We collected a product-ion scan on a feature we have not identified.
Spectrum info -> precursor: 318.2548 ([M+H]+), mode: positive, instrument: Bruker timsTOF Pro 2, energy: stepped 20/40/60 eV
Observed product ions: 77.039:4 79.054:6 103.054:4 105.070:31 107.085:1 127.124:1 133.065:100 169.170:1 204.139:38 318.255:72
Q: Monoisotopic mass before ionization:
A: 317.2467
Q: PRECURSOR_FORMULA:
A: C19H32N3O+
Q: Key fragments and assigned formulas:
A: 204.139 C13H18NO+, 133.065 C9H9O+, 105.070 C8H9+
Q: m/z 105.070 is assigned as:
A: C8H9+
Q: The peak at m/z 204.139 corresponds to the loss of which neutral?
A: C6H14N2
Q: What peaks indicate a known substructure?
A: 77.039 = phenyl
Q: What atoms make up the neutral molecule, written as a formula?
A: C19H31N3O
Q: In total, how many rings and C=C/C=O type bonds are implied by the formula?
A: 6
Q: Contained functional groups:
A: amide, tertiary amine, benzene ring, piperazine
Q: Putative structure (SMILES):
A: CCN1CCN(CC(C)CNC(=O)c2ccc(C)c(C)c2)CC1
Q: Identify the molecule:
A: N-{2-[(4-ethylpiperazin-1-yl)methyl]propyl}-3,4-dimethylbenzamide
